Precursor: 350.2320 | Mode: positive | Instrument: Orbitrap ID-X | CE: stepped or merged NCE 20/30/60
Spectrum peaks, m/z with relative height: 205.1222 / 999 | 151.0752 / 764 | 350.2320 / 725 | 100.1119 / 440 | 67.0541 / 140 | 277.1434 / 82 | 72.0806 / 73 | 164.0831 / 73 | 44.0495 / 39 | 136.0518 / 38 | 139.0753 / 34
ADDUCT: [M+H]+
FORMULA: C20H31NO4
SMILES: CCN(CC)CCOC(=O)C1(c2ccc(OC)c(OC)c2)CCCC1
